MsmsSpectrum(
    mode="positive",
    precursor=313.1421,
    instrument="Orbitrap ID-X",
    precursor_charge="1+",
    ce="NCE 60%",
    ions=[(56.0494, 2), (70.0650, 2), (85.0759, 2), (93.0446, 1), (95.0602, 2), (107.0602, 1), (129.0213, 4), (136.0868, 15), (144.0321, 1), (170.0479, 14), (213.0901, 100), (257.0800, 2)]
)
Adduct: [M+H]+
Neutral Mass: 312.1353
Precursor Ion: C14H22ClN4O2+
Fragments: 213.0901 C9H14ClN4+, 170.0479 C7H9ClN3+, 136.0868 C7H10N3+, 129.0213 C5H6ClN2+
Neutral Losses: C5H8O2 (C5H8O2 (Boc group as isobutene + CO2)) to 213.0901
Formula: C14H21ClN4O2
Rdbe: 6
Groups: aniline nitrogen; carbamate; piperazine; pyrimidine; aryl chloride
Smiles: N1(C(=O)OC(C)(C)C)CCN(c2cc(Cl)nc(C)n2)CC1
